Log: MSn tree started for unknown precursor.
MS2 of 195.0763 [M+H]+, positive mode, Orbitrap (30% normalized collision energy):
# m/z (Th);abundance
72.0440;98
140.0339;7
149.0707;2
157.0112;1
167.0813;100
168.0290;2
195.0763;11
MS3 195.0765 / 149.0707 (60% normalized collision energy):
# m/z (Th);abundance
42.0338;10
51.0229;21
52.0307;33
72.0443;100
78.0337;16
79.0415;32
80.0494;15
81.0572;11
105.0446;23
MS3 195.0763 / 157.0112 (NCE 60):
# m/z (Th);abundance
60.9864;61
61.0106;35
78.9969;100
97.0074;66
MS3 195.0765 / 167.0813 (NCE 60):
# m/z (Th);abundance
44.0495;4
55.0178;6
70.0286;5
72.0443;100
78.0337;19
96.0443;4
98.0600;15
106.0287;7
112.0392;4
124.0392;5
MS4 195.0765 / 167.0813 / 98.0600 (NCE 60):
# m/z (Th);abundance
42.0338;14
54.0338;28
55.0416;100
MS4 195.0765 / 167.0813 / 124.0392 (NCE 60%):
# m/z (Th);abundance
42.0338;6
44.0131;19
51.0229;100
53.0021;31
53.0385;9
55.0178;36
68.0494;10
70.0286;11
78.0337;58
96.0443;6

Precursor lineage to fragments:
C9H11N2O3+, minus CH2O2 gives C8H9N2O+
C9H11N2O3+, minus CO gives C8H11N2O2+, minus C2H5N gives C6H6NO2+
{"formula": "C9H10N2O3", "smiles": "CN(C)C(=O)c1ccc(C(=O)O)nc1"}
